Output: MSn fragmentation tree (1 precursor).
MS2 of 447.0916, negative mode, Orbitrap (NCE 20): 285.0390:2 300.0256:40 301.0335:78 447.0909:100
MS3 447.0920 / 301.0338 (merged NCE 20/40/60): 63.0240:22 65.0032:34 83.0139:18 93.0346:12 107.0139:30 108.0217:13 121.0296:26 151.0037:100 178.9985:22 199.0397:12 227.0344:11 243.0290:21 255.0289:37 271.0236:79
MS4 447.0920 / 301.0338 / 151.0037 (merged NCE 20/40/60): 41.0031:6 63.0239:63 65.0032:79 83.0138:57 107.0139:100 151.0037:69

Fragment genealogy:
C21H19O11-, minus C6H10O4 gives C15H9O7-
Question: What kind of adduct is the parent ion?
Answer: [M-H]-
Question: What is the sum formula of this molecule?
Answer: C21H20O11
Question: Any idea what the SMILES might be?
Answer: CC1OC(Oc2c(-c3ccc(O)c(O)c3)oc3cc(O)cc(O)c3c2=O)C(O)C(O)C1O
Question: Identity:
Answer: quercitrin
